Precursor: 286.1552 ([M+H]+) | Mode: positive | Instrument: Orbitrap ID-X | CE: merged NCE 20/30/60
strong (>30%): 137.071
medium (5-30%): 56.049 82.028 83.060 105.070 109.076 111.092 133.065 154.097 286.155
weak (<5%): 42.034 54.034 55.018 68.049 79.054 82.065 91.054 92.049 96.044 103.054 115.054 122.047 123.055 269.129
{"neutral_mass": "285.1477", "precursor_ion": "C16H20N3O2+", "fragments": "154.097 C7H12N3O+; 137.071 C7H9N2O+; 133.065 C9H9O+; 111.092 C6H11N2+; 109.076 C6H9N2+; 105.070 C8H9+; 83.060 C4H7N2+; 82.028 C4H4NO+", "formula": "C16H19N3O2", "rdbe": "9", "groups": "amide; alcohol; benzene ring; pyrazole", "smiles": "CCc1nn(C)cc1C(=O)NC1c2ccccc2CC1O"}
